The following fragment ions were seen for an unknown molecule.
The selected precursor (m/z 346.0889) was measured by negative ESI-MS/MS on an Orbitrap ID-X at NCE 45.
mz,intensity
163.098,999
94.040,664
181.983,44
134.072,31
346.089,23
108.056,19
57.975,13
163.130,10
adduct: [M-H]-
neutral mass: 347.0971
formula: C16H18ClN5S
rdbe: 10
groups: aniline nitrogen, benzene ring, piperazine, pyrimidine, aryl chloride
smiles: Cc1cc(Cl)ccc1NC(=S)N1CCN(c2ncccn2)CC1
